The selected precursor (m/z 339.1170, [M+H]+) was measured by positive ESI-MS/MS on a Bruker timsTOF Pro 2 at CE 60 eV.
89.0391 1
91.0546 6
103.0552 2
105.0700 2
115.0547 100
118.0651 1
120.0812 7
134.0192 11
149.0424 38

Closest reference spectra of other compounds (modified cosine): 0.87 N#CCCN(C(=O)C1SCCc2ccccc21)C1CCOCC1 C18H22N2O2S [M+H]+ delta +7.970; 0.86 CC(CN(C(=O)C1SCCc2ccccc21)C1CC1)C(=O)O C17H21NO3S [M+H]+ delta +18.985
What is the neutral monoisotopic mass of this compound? 338.1089
Possible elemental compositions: C19H18N2O2S (+2.4 ppm), C17H20FO4P (+4.1 ppm), C12H15FN8OS (+7.0 ppm); 81 CHNOPSFCl formulas within 10 ppm
Which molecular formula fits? C19H18N2O2S
Assign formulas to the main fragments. 149.0424 C9H9S+, 134.0192 C8H6S+, 115.0547 C9H7+
Fingerprint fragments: 91.0546 = benzyl/tropylium
Putative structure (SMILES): O=C1NCCc2ccc(NC(=O)C3SCCc4ccccc43)cc21
